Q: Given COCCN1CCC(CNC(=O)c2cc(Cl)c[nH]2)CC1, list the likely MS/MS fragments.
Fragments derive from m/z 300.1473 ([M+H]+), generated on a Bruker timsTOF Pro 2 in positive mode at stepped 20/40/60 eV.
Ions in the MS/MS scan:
| m/z | rel. int. | ion |
|---|---|---|
| 300.148 | 81 | C14H23ClN3O2+ |
| 268.120 | 3 | C13H19ClN3O+ |
| 199.144 | 6 | C10H19N2O2+ |
| 173.165 | 39 | C9H21N2O+ |
| 167.118 | 6 | C9H15N2O+ |
| 156.139 | 100 | C9H18NO+ |
| 141.139 | 11 | C8H17N2+ |
| 127.990 | 13 | C5H3ClNO+ |
| 124.112 | 15 | C8H14N+ |
| 102.092 | 2 | C5H12NO+ |
| 99.995 | 4 | C4H3ClN+ |
| 98.097 | 15 | C6H12N+ |
| 96.081 | 4 | C6H10N+ |
| 82.065 | 3 | C5H8N+ |
| 81.070 | 2 | C6H9+ |
Ion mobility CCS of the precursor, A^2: 173.3
